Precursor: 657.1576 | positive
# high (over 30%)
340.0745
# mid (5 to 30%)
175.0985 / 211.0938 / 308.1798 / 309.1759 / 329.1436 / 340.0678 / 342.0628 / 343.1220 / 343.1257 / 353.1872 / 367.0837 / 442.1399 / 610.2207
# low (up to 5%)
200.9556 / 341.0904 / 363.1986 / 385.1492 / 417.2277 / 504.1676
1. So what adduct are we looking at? [2M+Na]+
2. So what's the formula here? C15H15N3O3S
3. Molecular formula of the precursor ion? C30H30N6NaO6S2+
4. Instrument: Bruker timsTOF Pro 2
5. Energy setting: 40 eV
6. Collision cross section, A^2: 258.3
